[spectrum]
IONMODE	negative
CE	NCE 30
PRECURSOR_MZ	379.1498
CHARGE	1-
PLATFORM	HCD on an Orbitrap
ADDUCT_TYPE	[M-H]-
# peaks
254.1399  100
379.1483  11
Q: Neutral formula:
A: C17H19F3N6O
Q: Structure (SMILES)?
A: CCC1CN(C(=O)NCC(F)(F)F)CC1c1cnc2cnc3[nH]ccc3n12
Q: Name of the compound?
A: Upadacitinib
